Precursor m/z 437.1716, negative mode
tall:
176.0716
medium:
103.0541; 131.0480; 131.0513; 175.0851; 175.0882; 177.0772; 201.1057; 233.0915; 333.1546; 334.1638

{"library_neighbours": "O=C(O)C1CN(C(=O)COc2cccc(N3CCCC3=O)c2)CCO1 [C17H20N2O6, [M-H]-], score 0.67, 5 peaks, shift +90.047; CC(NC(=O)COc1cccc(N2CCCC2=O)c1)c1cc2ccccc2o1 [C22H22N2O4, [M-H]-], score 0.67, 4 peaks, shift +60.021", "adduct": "[M+HCOO]-", "neutral_mass": "392.1736", "formula": "C23H24N2O4", "fragments": "233.0915 C12H13N2O3-, 176.0716 C10H10NO2-, 175.0882 C10H11N2O-, 131.0513 C9H7O-, 103.0541 C8H7-", "rdbe": "13", "groups": "amide; lactam; benzene ring; furan", "smiles": "Cc1c(C(C)NC(=O)COc2cccc(N3CCCC3=O)c2)oc2ccccc12", "name": "N-[(1S)-1-(3-methyl-1-benzofuran-2-yl)ethyl]-2-[3-(2-oxopyrrolidin-1-yl)phenoxy]acetamide", "instrument": "Bruker timsTOF Pro 2", "collision_energy": "40 eV", "ccs": "199.6"}
